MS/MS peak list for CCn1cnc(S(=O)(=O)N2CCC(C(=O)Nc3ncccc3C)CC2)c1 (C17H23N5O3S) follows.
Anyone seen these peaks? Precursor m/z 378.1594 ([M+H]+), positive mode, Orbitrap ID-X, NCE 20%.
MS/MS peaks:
58.0648 33 C3H8N+
109.0756 19
242.0961 29 C10H16N3O2S+
270.0911 89 C11H16N3O3S+
321.0907 26 C13H15N5O3S+
378.1603 100 C17H24N5O3S+
